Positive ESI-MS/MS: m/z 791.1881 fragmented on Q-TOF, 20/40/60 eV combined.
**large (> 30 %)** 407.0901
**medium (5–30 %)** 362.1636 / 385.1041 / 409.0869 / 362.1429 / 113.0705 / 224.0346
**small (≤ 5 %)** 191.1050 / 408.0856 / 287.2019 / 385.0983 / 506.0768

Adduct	[2M+Na]+
Formula	C17H16N6O3S
Smiles	O=C(Nc1nnc(-c2ccccn2)[nH]1)c1cccc(N2CCCS2(=O)=O)c1
